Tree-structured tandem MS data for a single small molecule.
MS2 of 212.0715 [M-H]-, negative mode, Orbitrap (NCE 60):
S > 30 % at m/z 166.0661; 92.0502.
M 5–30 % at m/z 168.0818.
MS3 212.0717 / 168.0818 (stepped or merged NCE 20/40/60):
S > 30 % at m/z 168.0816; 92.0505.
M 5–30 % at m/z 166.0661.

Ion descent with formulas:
C13H10NO2-, minus CO2 gives C12H10N-
Q: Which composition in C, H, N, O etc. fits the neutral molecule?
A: C13H11NO2
Q: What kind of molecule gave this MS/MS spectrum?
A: Benzenoids > Benzene and substituted derivatives > Benzoic acids and derivatives
Q: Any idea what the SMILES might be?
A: O=C(O)c1ccccc1Nc1ccccc1
Q: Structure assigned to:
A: N-phenylanthranilic acid
